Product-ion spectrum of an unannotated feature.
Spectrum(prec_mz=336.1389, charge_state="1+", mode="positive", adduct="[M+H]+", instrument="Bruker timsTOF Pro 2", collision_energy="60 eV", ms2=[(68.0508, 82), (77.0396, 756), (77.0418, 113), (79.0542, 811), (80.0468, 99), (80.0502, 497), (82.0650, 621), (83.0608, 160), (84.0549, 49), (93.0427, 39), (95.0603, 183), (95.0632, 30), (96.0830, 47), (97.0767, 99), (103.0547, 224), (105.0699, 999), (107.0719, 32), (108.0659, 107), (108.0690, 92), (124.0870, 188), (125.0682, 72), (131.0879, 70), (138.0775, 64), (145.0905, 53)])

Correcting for [M+H]+, the parent compound comes out at 336.1389 - 1.0073 = 335.1316 Da.
Within 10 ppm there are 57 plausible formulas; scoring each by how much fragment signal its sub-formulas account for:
C13H22FN3O4S +0.4 ppm, 99%
C9H21N9OS2 +1.7 ppm, 99%
C14H18FN7S -3.6 ppm, 99%
C16H21N3O3S +3.8 ppm, 99%
C11H22ClN7OS +6.3 ppm, 99%
On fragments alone C16H21N3O3S and C9H21N9OS2 are a draw. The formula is C16H21N3O3S (+3.8 ppm, RDBE 8).
Breaking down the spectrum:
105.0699 C8H9+, loss of C8H13N3O3S
103.0547 C8H7+, loss of C8H15N3O3S
82.0650 C5H8N+, loss of C11H14N2O3S
80.0502 C5H6N+, loss of C11H16N2O3S
77.0396 C6H5+, loss of C10H17N3O3S; phenyl
Proposed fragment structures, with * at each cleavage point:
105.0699 *c1ccc(C)cc1C
103.0547 *c1ccc(C)cc1C
82.0650 *C1CCN(*)CC1
80.0502 *C1CCN(*)CC1
Taken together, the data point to Cc1ccc(S(=O)(=O)N2CCC(c3noc(C)n3)CC2)c(C)c1 (C16H21N3O3S).
